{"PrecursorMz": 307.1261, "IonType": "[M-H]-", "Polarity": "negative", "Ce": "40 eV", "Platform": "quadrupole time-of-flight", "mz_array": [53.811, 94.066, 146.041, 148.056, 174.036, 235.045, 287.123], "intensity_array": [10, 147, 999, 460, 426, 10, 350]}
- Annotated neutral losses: FH (hydrogen fluoride) to 287.123
- Neutral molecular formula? C16H18F2N2O2
- Compound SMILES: O=C(Cc1c[nH]c2cc(F)ccc12)N1CCCC(F)(CO)C1
- Proposed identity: 2-(6-fluoro-1H-indol-3-yl)-1-[3-fluoro-3-(hydroxymethyl)piperidin-1-yl]ethan-1-one
